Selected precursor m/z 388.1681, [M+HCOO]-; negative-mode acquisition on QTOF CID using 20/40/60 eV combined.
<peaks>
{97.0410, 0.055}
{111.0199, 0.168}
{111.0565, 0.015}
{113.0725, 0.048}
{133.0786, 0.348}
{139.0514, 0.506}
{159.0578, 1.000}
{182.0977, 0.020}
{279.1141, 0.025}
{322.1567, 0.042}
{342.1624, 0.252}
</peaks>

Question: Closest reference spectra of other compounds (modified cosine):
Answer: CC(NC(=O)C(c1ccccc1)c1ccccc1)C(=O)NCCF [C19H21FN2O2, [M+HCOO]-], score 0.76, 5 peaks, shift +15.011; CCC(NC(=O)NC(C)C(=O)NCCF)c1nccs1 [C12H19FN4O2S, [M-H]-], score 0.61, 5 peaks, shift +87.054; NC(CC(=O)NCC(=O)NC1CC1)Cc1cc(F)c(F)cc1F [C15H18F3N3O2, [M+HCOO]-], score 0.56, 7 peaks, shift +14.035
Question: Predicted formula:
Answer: C19H22FN3O2
Question: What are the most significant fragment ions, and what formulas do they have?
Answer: 342.1624 C19H21FN3O2-; 322.1567 C19H20N3O2-; 159.0578 C6H8FN2O2-; 139.0514 C6H7N2O2-; 133.0786 C5H10FN2O-; 113.0725 C5H9N2O-; 111.0199 C4H3N2O2-; 97.0410 C4H5N2O-
Question: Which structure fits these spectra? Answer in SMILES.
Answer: CC(NC(=O)NC1CC1c1ccc2ccccc2c1)C(=O)NCCF
